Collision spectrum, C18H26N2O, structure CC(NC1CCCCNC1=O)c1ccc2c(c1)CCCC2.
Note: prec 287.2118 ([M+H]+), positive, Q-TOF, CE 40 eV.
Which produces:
strong (>30%): 159.118 [C12H15+] 117.070 [C9H9+]
medium (5-30%): 131.086 [C10H11+] 129.103 [C6H13N2O+] 84.082 [C5H10N+]
weak (<5%): 115.055 [C9H7+]
